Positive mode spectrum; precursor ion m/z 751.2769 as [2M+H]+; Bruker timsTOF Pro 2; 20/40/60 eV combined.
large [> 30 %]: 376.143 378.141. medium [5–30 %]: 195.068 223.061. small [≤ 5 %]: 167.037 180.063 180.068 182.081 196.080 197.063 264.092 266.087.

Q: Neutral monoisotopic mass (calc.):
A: 375.1350
Q: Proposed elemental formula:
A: C19H22ClN3O3
Q: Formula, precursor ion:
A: C38H45Cl2N6O6+
Q: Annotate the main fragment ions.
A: 376.143 C19H23ClN3O3+, 195.068 C10H12ClN2+
Q: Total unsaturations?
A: 10
Q: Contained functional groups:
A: amide, aniline nitrogen, benzene ring, aryl chloride
Q: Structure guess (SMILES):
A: CN1CCCN(C(=O)c2coc(C3CCOCC3)n2)c2cc(Cl)ccc21
Q: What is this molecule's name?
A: 7-chloro-1-methyl-5-[2-(oxan-4-yl)-1,3-oxazole-4-carbonyl]-2,3,4,5-tetrahydro-1H-1,5-benzodiazepine
